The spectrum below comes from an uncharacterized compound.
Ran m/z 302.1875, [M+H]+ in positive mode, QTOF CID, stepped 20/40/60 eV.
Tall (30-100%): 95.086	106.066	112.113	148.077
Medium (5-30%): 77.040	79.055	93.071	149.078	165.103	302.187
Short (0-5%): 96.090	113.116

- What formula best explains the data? C17H23N3O2
- Translate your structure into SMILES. CC(=O)Nc1cccc(CNC(=O)NCC2CC=CCC2)c1
